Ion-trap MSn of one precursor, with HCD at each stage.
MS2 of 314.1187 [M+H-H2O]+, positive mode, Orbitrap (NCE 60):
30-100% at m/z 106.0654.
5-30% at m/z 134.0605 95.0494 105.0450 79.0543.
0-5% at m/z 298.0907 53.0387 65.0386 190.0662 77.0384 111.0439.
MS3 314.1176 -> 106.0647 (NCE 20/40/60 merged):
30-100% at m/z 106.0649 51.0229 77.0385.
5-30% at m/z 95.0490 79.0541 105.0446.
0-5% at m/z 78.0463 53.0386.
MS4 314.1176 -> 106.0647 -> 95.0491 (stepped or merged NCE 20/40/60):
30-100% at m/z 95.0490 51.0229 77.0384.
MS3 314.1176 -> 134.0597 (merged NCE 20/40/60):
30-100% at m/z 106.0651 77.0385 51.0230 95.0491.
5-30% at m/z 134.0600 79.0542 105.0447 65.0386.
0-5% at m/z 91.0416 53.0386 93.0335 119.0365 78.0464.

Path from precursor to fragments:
C21H16NO2+ -(C14H8O2)-> C7H8N+
C21H16NO2+ -(C13H8O)-> C8H8NO+
1. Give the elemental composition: C21H17NO3
2. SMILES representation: c1ccccc1N(C)C(=O)c1ccccc1-c1ccccc1C(=O)O
